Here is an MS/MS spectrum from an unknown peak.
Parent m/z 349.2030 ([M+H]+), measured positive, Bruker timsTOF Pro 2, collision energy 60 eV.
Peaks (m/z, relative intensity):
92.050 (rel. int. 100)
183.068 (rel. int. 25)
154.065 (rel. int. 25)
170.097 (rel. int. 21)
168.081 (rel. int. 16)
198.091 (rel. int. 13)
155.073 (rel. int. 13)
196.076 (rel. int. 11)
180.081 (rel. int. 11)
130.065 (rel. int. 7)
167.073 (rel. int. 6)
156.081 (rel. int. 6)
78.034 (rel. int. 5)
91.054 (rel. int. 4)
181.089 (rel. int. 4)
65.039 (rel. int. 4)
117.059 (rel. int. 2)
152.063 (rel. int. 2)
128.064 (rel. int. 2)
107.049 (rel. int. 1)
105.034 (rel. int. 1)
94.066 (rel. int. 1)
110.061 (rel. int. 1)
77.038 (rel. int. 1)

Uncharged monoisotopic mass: 348.1950. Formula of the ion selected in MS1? C21H25N4O+. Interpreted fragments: 198.091 C13H12NO+; 170.097 C12H12N+; 168.081 C12H10N+; 154.065 C11H8N+; 92.050 C6H6N+. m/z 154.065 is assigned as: C11H8N+. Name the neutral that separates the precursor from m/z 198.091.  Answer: C8H13N3. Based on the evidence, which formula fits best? C21H24N4O. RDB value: 12. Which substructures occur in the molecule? tertiary amine, benzene ring, pyridine, pyrrolidine, pyrazole. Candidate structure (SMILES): c1cccc(CN2CCCC2c2cnn(C)c2)c1OCc1ccccn1. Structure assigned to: 2-[(2-{[2-(1-methyl-1H-pyrazol-4-yl)pyrrolidin-1-yl]methyl}phenoxy)methyl]pyridine.
